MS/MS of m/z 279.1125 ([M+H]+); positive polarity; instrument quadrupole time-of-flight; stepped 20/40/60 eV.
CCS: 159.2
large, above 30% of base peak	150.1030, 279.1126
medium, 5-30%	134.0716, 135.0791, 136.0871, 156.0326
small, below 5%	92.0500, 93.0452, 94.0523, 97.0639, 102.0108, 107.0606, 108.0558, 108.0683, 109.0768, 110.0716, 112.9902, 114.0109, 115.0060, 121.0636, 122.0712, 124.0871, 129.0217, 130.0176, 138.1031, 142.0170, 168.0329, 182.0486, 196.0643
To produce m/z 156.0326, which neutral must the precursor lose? C6H9N3
Deduce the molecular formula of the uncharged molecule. C12H15ClN6
Unsaturation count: 8
Compound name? 5-chloro-2-[3-(4-methyl-4H-1,2,4-triazol-3-yl)piperidin-1-yl]pyrimidine
Structure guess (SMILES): Clc1cnc(N2CCCC(c3nncn3C)C2)nc1
